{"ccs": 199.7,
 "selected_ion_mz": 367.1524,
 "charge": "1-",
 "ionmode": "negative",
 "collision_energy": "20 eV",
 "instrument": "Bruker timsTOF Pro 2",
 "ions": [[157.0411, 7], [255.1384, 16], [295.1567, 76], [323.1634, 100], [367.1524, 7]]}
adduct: [M-H]-
formula: C18H20N6O3
rdbe: 12
groups: carboxylic acid, amide, benzene ring, pyrazole
smiles: Cn1nc(C(C)(C)C)cc1C(=O)Nc1cccc(-n2cc(C(=O)O)nn2)c1
